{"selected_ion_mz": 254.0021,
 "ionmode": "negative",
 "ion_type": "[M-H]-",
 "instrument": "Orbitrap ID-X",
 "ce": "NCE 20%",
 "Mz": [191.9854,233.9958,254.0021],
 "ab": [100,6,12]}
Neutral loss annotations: FH (hydrogen fluoride) to 233.9958
Provide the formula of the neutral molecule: C11H7ClFNO3
From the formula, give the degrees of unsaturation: 8
Structural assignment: Cc1onc(-c2c(F)cccc2Cl)c1C(=O)O
